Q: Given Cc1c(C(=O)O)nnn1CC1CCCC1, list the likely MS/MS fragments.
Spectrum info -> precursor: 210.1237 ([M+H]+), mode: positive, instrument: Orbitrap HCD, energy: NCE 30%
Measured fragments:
42.0337 7
54.0336 4
55.0540 55 C4H7+
67.0539 9 C5H7+
69.0080 5
83.0124 4
83.0852 100 C6H11+
110.0346 48 C4H4N3O+
124.1118 8
128.0451 79 C4H6N3O2+
136.1119 5
210.1238 21 C10H16N3O2+
